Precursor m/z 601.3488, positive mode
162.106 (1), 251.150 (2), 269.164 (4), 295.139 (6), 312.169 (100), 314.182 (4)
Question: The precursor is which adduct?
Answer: [2M+Na]+
Question: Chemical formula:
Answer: C16H23N3O2
Question: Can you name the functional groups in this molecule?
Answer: amide, urea, benzene ring, piperidine
Question: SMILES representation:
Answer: C1CCC(CNC(N)=O)N(C(=O)Cc2cccc(C)c2)C1
Question: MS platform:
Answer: Bruker timsTOF Pro 2
Question: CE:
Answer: 60 eV
Question: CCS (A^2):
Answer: 238.3
